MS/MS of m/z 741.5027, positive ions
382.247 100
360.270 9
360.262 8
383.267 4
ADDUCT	[2M+Na]+
FORMULA	C21H33N3O2
INSTRUMENT	Bruker timsTOF Pro 2
COLLISION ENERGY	20 eV
CCS	277.2
